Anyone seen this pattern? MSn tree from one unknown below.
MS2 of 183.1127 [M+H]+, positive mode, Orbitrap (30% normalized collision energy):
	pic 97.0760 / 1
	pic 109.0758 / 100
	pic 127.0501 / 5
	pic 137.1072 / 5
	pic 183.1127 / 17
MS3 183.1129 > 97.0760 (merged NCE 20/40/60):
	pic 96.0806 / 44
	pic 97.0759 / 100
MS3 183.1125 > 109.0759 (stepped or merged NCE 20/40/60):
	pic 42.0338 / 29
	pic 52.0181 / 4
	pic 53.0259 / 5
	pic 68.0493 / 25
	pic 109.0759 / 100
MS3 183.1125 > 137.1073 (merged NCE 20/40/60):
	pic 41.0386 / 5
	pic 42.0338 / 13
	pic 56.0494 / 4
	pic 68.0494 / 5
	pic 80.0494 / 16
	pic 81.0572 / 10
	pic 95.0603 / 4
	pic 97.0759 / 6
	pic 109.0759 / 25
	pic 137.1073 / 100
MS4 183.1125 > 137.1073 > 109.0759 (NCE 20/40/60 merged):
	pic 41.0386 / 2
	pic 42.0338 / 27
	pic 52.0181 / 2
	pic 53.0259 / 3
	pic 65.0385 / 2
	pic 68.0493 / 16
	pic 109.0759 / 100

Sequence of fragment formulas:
C9H15N2O2+ -(C4H6O2)-> C5H9N2+
C9H15N2O2+ -(C3H6O2)-> C6H9N2+
C9H15N2O2+ -(CH2O2)-> C8H13N2+ -(C2H4)-> C6H9N2+
- Write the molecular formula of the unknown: C9H14N2O2
- Structure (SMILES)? C(c1c(C)n[nH]c1C)C(C)C(=O)O
